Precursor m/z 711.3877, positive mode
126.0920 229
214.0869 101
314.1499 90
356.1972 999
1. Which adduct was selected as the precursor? [2M+H]+
2. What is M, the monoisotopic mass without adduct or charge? 355.1896
3. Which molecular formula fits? C20H25N3O3
4. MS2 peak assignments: 356.1972 C20H26N3O3+; 314.1499 C17H20N3O3+; 214.0869 C13H12NO2+; 126.0920 C7H12NO+
5. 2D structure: CCCOc1nc2ccccc2cc1C(=O)N1CC(N2CCC(O)C2)C1
6. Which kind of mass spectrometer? Bruker timsTOF Pro 2
7. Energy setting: 40 eV
8. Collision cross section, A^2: 266.8
